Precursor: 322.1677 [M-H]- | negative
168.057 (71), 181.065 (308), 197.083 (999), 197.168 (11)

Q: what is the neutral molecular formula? C18H21N5O
Structure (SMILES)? N#Cc1cccc(-c2c[nH]c(CNC(=O)NC3CCCCC3)n2)c1
Instrument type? Bruker timsTOF Pro 2
Which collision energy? 40 eV
CCS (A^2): 182.3
